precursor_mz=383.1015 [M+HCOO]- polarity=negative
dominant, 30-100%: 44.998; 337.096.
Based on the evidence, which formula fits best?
C16H19ClN2O4
Best-matching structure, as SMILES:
C(=O)(CN1C(=O)CCC1=O)NCC(C)(OC)c1cccc(Cl)c1
MS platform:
Orbitrap ID-X
CE:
20% (normalized)
